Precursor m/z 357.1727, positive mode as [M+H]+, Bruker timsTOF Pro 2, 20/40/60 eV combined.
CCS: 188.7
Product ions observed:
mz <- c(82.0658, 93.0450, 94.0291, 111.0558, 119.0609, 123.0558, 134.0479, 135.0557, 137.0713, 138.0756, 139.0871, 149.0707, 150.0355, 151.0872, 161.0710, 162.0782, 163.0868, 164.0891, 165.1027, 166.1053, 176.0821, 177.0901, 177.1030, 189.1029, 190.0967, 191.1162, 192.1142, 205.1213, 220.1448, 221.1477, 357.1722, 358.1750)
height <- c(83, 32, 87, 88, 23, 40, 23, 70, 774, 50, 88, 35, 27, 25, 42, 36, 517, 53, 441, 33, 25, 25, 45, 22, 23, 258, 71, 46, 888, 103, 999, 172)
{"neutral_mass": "356.1649", "precursor_ion": "C19H22FN4O2+", "fragments": "220.1448 C12H18N3O+; 191.1162 C11H15N2O+; 165.1027 C9H13N2O+; 163.0868 C9H11N2O+; 139.0871 C7H11N2O+; 137.0713 C7H9N2O+; 94.0291 C5H4NO+; 82.0658 C5H8N+", "formula": "C19H21FN4O2", "rdbe": "11", "groups": "tertiary amine, aniline nitrogen, benzene ring, pyridine, piperazine, aryl fluoride", "smiles": "CCOc1cccc(N2CCN(Cc3nc4cc(F)ccc4o3)CC2)n1"}
